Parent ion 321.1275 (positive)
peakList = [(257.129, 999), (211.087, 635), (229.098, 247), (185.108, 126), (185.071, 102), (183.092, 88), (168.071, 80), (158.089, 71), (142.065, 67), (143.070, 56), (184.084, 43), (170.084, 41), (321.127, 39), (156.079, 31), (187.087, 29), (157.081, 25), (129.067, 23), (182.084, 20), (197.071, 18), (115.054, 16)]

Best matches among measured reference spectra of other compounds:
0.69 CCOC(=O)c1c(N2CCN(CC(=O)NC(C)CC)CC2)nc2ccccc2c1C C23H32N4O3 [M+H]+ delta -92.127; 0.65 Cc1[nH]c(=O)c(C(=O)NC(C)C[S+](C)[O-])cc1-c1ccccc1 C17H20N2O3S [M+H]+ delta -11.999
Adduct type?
[M+H]+
MONOISOTOPIC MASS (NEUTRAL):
320.1195
Suggest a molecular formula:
C16H20N2O3S
Assigned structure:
CCOC(=O)c1cnc2ccc(C)cc2c1NCCS(C)=O
Instrument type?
Bruker timsTOF Pro 2
Collision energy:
stepped 20/40/60 eV
Collision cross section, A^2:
174.1
